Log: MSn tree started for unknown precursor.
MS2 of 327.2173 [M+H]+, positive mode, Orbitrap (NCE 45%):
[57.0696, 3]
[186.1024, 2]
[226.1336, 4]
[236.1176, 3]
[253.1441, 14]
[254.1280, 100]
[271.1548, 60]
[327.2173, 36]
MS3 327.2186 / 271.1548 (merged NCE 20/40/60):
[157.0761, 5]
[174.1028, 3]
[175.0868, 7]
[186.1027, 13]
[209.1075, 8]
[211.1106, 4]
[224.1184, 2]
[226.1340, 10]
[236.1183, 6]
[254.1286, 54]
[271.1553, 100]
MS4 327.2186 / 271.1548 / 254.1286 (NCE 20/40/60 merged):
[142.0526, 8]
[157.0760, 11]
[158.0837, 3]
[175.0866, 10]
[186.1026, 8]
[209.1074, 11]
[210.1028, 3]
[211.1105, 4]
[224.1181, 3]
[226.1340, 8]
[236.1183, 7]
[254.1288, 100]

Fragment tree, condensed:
C19H27N4O+, minus C4H8 gives C15H19N4O+, minus H3N gives C15H16N3O+
- Empirical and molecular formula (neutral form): C19H26N4O
- Name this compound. N-tert-butyl-1-(5,7-dimethyl-1,8-naphthyridin-2-yl)pyrrolidine-3-carboxamide
- Structure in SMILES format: Cc1cc(C)c2ccc(N3CCC(C(=O)NC(C)(C)C)C3)nc2n1
